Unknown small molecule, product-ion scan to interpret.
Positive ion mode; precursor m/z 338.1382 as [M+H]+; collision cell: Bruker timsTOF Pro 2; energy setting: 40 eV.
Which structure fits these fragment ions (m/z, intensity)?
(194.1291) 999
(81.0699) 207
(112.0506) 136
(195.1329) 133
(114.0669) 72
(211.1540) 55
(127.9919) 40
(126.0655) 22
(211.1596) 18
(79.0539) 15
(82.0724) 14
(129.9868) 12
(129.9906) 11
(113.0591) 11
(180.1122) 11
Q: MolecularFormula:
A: C15H20ClN5O2
Q: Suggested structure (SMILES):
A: Cn1c(CC2CCCCC2NC(=O)c2cc(Cl)c[nH]2)n[nH]c1=O
